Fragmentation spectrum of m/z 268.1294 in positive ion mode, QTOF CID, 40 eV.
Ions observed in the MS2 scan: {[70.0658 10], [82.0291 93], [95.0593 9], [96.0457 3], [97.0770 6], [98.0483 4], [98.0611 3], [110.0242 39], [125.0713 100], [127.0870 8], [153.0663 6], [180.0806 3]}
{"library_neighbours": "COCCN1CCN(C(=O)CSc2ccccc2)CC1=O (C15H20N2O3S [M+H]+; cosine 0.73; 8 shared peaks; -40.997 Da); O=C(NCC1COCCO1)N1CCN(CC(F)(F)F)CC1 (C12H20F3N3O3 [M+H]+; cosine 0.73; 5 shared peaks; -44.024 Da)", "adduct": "[M+H]+", "neutral_mass": "267.1219", "formula": "C12H17N3O4", "fragments": "125.0713 C6H9N2O+, 110.0242 C5H4NO2+, 95.0593 C5H7N2+, 82.0291 C4H4NO+, 70.0658 C4H8N+", "name": "1-(2-methoxyethyl)-4-(3-methyl-1,2-oxazole-5-carbonyl)piperazin-2-one", "smiles": "COCCN1CCN(C(=O)c2cc(C)no2)CC1=O"}
